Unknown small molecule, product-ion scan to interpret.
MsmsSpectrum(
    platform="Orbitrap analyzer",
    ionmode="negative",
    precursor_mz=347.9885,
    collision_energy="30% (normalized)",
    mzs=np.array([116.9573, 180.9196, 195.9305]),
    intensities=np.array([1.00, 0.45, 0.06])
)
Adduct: [M-H]-
Formula: C11H12ClN3O4S2
Name: 2-(5-chlorothiophene-2-sulfonamido)-2-(1,5-dimethyl-1H-pyrazol-4-yl)acetic acid
Smiles: Cc1c(C(NS(=O)(=O)c2ccc(Cl)s2)C(=O)O)cnn1C
